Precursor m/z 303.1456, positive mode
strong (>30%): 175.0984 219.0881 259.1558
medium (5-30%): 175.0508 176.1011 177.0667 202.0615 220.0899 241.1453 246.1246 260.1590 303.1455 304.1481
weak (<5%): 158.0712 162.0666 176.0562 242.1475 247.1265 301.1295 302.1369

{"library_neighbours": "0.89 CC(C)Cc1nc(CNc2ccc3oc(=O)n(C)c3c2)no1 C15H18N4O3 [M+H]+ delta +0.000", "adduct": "[M+H]+", "formula": "C15H18N4O3", "fragments": "259.1558 C14H19N4O+, 219.0881 C10H11N4O2+, 175.0508 C9H7N2O2+", "smiles": "CCCCc1nc(CNc2ccc3oc(=O)n(C)c3c2)no1", "instrument": "Bruker timsTOF Pro 2", "collision_energy": "20 eV", "ccs": "176.0"}
